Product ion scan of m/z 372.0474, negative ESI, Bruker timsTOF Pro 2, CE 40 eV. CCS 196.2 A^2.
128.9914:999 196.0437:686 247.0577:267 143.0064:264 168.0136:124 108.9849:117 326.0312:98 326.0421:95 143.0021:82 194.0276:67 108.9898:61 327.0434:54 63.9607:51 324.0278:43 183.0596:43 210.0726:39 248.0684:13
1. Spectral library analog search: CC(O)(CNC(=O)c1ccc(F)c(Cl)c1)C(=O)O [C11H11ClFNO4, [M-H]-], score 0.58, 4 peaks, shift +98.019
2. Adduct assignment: [M+HCOO]-
3. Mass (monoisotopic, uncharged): 327.0496
4. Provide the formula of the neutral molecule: C15H15ClFNO2S
5. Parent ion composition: C16H16ClFNO4S-
6. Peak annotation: 128.9914 C6H3ClF-; 108.9849 C6H2Cl-
7. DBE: 8
8. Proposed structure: Cc1ccc(NCc2ccc(Cl)c(F)c2)cc1S(C)(=O)=O
9. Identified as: N-[(4-chloro-3-fluorophenyl)methyl]-3-methanesulfonyl-4-methylaniline
